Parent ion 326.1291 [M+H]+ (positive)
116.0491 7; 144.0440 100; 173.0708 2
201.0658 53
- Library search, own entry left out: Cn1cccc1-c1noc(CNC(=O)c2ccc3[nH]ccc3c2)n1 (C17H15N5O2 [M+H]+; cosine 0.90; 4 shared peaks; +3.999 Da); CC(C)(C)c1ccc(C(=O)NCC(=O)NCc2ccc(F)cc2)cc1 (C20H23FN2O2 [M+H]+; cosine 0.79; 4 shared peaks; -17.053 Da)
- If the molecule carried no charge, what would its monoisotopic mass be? 325.1227
- What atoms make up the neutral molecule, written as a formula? C18H16FN3O2
- Label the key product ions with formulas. 201.0658 C11H9N2O2+; 144.0440 C9H6NO+; 116.0491 C8H6N+
- Propose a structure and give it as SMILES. Cc1ccc(NC(=O)CNC(=O)c2c[nH]c3ccccc23)cc1F
- Which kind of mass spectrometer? Orbitrap ID-X
- Energy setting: NCE 15/20/60 merged
